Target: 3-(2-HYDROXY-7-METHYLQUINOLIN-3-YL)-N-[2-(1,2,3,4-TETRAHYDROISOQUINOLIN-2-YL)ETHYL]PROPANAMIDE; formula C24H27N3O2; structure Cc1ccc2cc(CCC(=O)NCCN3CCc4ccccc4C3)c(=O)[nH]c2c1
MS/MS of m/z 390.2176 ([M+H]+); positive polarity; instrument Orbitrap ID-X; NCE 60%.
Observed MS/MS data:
172.0758:999[C11H10NO+] 186.0914:380[C12H12NO+] 213.1023:349[C13H13N2O+] 257.1286:298[C15H17N2O2+] 160.1121:138[C11H14N+] 214.0864:97[C13H12NO2+] 144.0806:29[C10H10N+]
